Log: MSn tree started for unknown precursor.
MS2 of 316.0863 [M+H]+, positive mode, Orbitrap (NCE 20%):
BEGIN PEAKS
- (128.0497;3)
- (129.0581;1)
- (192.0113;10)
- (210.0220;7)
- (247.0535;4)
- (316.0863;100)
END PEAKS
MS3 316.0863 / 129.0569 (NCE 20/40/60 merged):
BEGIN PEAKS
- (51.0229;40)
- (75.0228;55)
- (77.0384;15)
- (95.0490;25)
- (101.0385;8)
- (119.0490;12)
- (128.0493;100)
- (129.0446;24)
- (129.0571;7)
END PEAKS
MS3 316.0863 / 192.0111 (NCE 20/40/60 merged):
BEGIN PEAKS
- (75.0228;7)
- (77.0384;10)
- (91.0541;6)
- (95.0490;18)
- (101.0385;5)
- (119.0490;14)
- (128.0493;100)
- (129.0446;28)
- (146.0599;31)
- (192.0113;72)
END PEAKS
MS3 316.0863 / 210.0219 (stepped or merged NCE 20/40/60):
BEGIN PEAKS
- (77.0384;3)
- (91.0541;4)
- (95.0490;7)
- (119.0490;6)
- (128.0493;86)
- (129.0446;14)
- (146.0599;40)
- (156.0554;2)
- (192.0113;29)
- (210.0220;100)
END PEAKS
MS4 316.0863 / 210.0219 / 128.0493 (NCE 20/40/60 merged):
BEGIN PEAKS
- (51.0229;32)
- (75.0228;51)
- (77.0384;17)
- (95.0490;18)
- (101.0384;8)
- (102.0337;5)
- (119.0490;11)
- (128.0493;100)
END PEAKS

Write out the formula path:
C14H14N5O2S+, minus C5H7N4O2S gives C9H7N+
C14H14N5O2S+, minus C5H8N4 gives C9H6NO2S+
What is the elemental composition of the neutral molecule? C14H13N5O2S. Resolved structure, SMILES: O=S(=O)(c1cccc2cccnc12)N1CC(n2nccn2)C1.
